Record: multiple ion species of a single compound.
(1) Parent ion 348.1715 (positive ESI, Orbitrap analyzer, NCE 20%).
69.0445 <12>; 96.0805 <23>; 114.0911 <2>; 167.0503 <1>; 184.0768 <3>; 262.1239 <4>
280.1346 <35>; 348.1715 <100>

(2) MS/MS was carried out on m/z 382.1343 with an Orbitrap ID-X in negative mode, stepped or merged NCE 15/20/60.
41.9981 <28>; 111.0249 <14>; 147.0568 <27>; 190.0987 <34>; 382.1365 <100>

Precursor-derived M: 347.1642 from 348.1715 as [M+H]+, 347.1649 from 382.1343 as [M+Cl]-.
Composition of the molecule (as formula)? C18H22FN3O3. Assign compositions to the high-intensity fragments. from the [M+H]+ precursor, 280.1346 C15H19FNO3+, 262.1239 C15H17FNO2+, 184.0768 C9H11FNO2+, 96.0805 C6H10N+, 69.0445 C3H5N2+. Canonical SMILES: O=C(CCOc1ccccc1F)NC1CC(Cn2ccnc2)CC1O.
